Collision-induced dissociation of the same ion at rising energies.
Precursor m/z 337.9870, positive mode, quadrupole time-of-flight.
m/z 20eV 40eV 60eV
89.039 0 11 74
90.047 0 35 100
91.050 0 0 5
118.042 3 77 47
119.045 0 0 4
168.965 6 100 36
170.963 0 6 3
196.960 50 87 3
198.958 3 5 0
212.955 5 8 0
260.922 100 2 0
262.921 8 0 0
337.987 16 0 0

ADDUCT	[M+H]+
FRAGMENTS	260.922 C8H6BrO3S+, 196.960 C8H6BrO+, 168.965 C7H6Br+, 118.042 C8H6O+
FORMULA	C11H13BrFNO3S
NAME	5-bromo-N-(3-fluoropropyl)-2,3-dihydro-1-benzofuran-7-sulfonamide
SMILES	O=S(=O)(NCCCF)c1cc(Br)cc2c1OCC2
